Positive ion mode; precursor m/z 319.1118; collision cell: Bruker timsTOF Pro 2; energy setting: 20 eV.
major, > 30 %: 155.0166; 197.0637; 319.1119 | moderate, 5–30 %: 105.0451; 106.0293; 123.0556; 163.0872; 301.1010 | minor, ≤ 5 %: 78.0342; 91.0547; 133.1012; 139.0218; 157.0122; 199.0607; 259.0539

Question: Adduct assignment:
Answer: [M+H]+
Question: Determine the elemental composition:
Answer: C16H18N2O3S
Question: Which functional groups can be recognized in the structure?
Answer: amide, benzene ring, pyridine
Question: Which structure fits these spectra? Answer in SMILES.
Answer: c1cc(C)ccc1S(=O)(=O)CC(C)NC(=O)c1ccccn1
